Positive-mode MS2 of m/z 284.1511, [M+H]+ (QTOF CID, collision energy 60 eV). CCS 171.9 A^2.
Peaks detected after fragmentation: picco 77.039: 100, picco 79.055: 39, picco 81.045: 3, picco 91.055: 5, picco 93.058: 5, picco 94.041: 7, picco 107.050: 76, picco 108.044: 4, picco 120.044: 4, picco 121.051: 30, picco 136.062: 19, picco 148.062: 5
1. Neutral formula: C15H17N5O
2. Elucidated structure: CC(C)Oc1ccccc1CNc1ccc2nncn2n1
